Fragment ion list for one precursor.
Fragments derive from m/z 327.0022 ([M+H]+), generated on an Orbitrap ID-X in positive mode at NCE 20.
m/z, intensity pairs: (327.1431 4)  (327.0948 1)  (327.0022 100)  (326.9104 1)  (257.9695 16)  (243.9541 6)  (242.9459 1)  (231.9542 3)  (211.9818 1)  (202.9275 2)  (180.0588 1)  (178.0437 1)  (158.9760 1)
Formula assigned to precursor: C10H12BrN6S+. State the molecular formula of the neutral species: C10H11BrN6S. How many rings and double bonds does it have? 8. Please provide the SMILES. CSc1ncc(Br)c(N2CC(n3nccn3)C2)n1.
